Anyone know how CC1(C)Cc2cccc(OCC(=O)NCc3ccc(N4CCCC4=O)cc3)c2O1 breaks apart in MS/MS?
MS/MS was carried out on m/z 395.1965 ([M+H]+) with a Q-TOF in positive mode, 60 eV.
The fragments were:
# major
106.066,174.092
# moderate
69.034,91.054,118.066,119.073,131.086,144.081,146.097,162.092
# minor
116.063,129.070,145.088
